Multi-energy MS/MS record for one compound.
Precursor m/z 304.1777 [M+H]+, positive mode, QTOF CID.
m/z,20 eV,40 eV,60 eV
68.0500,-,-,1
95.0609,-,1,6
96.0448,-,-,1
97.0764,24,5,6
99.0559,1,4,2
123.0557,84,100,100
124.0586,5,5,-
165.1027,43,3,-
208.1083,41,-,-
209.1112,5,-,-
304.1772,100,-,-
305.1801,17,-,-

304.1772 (C15H22N5O2+) is most intense at low collision energy but is overtaken by 123.0557 (C6H7N2O+) at high collision energy.
fragments	208.1083 C10H14N3O2+; 165.1027 C9H13N2O+; 123.0557 C6H7N2O+; 97.0764 C5H9N2+
formula	C15H21N5O2
smiles	Cc1nnc(CC2CCC(NC(=O)c3c(C)cnn3C)C2)o1
